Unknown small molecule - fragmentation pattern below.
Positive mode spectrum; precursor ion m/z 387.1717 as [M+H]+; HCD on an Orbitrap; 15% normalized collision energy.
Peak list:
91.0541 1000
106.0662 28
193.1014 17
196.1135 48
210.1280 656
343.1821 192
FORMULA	C21H23FN2O4
SMILES	CC(NC(=O)C(Cc1ccccc1)NC(=O)OCc1ccccc1)C(=O)CF
